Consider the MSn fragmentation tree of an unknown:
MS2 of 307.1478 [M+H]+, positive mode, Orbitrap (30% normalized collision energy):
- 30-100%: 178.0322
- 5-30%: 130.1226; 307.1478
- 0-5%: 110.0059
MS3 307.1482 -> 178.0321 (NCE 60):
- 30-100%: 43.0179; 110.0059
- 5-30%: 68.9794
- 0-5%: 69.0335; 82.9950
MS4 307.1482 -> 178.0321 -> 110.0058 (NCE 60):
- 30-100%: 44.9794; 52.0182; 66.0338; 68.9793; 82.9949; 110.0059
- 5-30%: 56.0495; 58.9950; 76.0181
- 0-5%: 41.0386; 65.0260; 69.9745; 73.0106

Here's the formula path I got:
C16H23N2O2S+ -(C7H15NO)-> C9H8NOS+
- Formula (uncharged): C16H22N2O2S
- Connectivity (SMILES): Cc1oc(-c2cccs2)nc1CN1CCCC(CCO)C1
